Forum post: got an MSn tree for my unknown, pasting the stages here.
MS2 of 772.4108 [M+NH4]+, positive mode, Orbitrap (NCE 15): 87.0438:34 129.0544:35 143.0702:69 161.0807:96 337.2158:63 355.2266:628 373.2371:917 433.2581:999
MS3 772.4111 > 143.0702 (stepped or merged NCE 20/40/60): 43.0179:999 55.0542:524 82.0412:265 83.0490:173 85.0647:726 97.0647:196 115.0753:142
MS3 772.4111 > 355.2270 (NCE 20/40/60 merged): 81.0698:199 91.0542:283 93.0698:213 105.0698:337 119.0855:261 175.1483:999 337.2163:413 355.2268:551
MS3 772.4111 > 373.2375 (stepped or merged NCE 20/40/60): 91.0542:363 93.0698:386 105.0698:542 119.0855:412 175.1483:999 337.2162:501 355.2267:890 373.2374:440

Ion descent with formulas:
C38H62NO15+ -(C31H51NO12)-> C7H11O3+
C38H62NO15+ -(C15H31NO12)-> C23H31O3+
C38H62NO15+ -(C15H29NO11)-> C23H33O4+
What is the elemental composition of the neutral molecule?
C38H58O15
Based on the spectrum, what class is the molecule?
Steroids and steroid derivatives / Steroid lactones
Predicted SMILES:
COC1C(O)C(C)OC(OC2C(CO)OC(OC3CC4CCC5C(CCC6(C)C(C7=CC(=O)OC7)CCC56O)C4(C)C(OC(C)=O)C3)C(O)C2O)C1O
